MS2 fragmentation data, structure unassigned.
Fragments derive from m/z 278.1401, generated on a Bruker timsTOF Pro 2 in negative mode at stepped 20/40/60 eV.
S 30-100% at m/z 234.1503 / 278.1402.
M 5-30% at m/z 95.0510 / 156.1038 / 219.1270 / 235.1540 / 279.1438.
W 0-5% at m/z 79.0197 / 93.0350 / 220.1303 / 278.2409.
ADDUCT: [M-H]-
NEUTRAL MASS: 279.1471
PRECURSOR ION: C15H20NO4-
FRAGMENTS: 234.1503 C14H20NO2-; 219.1270 C13H17NO2-; 156.1038 C8H14NO2-; 95.0510 C6H7O-; 93.0350 C6H5O-
NEUTRAL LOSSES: CO2 (carbon dioxide) to 234.1503
FORMULA: C15H21NO4
RDBE: 6
GROUPS: carboxylic acid; amide; piperidine; furan
SMILES: Cc1cc(C(=O)N2CCCCC2CCC(=O)O)c(C)o1
